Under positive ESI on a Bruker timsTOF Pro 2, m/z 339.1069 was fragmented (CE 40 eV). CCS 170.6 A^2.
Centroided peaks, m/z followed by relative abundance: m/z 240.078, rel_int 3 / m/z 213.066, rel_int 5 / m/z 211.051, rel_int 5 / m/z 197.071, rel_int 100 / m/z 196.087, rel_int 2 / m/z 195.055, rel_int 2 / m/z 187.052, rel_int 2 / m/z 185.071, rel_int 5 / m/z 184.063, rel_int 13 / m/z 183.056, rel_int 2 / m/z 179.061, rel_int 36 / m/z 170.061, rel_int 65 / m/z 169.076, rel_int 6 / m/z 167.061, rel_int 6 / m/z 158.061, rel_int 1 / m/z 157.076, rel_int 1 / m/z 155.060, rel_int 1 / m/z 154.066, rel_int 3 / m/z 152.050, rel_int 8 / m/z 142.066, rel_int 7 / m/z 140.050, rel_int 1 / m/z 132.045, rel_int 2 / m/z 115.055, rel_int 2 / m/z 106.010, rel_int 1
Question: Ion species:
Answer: [M+H]+
Question: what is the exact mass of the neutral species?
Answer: 338.0991
Question: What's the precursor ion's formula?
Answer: C15H14F3N4O2+
Question: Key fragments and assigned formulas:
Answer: 197.071 C12H9N2O+; 179.061 C12H7N2+; 170.061 C11H8NO+
Question: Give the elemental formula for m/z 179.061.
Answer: C12H7N2+
Question: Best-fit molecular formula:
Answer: C15H13F3N4O2
Question: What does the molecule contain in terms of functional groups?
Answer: lactam; nitrile; urea; benzene ring; pyrrolidine; trifluoromethyl
Question: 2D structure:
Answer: N#CC1CN(C(=O)NCC(F)(F)F)CC12C(=O)Nc1ccccc12
